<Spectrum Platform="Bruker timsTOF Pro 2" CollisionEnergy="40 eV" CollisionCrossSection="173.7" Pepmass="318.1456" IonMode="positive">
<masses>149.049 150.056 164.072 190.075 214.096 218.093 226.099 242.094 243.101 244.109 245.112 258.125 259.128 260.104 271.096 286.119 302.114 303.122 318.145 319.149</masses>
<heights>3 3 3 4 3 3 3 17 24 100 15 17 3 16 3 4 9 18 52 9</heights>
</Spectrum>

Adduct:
[M+H]+
Neutral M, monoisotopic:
317.1376
Which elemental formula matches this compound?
C16H19N3O4
What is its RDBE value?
9
Substructure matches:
ester, methoxy, benzene ring
Deduced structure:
COC(=O)C1CCn2c(nnc2-c2ccc(OC)cc2OC)C1
